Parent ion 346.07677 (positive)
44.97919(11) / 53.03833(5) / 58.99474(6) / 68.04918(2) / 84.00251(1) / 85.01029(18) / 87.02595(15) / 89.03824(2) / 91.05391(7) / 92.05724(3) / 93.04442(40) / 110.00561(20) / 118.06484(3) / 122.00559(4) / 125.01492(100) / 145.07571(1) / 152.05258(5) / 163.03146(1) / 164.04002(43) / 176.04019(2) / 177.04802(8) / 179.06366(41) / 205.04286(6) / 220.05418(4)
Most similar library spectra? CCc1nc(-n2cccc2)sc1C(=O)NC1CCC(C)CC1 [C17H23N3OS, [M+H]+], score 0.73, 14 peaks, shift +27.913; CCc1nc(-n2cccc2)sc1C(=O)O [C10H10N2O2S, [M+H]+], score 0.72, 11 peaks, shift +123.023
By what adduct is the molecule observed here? [M+H]+
Chemical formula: C17H16ClN3OS
List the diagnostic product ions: 125.01492 = chlorobenzyl; 91.05391 = benzyl/tropylium
Translate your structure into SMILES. c1ccn(-c2nc(CC)c(C(=O)NCc3ccccc3Cl)s2)c1
Instrument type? Orbitrap ID-X
CE: 60% (normalized)
